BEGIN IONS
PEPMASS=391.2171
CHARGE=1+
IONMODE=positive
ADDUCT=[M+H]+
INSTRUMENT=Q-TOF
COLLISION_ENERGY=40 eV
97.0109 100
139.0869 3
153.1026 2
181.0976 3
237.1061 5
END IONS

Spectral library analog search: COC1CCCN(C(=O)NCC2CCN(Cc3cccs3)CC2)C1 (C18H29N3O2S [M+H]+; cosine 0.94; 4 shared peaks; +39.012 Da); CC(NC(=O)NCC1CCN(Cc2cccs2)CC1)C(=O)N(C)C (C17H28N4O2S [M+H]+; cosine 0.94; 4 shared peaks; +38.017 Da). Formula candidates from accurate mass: C15H25F3N8O (-1.3 ppm), C20H30N4O2S (+2.2 ppm), C10H28F2N10O2S (+3.3 ppm), C19H34O6S (+5.7 ppm), C19H35Cl2F3 (+7.8 ppm); 72 CHNOPSFCl formulas within 10 ppm. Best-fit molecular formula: C20H30N4O2S. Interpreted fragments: 237.1061 C12H17N2OS+; 97.0109 C5H5S+. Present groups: lactam, tertiary amine, urea, piperidine, thiophene. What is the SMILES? CN1CC2C(CCCN2C(=O)NCC2CCN(Cc3cccs3)CC2)C1=O.
